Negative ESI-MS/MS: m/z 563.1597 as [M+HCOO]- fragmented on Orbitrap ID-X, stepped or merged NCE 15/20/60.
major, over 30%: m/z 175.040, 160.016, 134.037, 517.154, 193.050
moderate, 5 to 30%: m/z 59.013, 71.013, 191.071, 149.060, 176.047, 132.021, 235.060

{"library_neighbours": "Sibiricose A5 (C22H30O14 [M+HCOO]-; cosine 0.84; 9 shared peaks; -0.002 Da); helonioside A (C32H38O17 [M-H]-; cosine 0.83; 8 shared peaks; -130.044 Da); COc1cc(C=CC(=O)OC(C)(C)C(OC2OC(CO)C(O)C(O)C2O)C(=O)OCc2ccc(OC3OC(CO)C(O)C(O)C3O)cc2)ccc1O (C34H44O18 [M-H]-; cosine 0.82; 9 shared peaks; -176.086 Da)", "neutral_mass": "518.1636", "candidate_formulas": "C14H28ClF5N8O3S (+0.2 ppm), C24H28Cl2F4N4 (-2.4 ppm), C22H30O14 (-4.0 ppm); 256 CHNOPSFCl formulas within 5 ppm", "formula": "C22H30O14", "fragments": "517.154 C22H29O14-; 193.050 C10H9O4-; 175.040 C10H7O3-; 160.016 C9H4O3-; 134.037 C8H6O2-", "class": "Hydroxycinnamic acids and derivatives", "np_class": "Shikimates and Phenylpropanoids; Phenylpropanoids (C6-C3); Cinnamic acids and derivatives", "smiles": "COc1cc(C=CC(=O)OCC2OC(OC3(CO)OC(CO)C(O)C3O)C(O)C(O)C2O)ccc1O", "name": "Arillatose B"}
